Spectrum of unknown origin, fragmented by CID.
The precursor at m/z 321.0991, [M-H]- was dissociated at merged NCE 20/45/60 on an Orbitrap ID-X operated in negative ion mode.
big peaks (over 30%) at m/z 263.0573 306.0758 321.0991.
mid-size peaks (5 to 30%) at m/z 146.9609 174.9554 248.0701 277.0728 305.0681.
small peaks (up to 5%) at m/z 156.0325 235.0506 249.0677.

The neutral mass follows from [M-H]- as 321.0991 + 1.0073 = 322.1064 Da.
formula_candidates=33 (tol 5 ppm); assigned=C17H14N4O3; error=-0.7 ppm; rdbe=13
Fragments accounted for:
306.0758 C16H10N4O3-, loss of a methyl radical (CH3)
305.0681 C16H9N4O3-, loss of CH4
277.0728 C15H9N4O2-, loss of C2H4O
263.0573 C14H7N4O2-, loss of C3H6O
Answer: C17H14N4O3, n1c(-c2cc(OC)cc(OC)c2)nn2c(=O)[nH]c3ccccc3c12
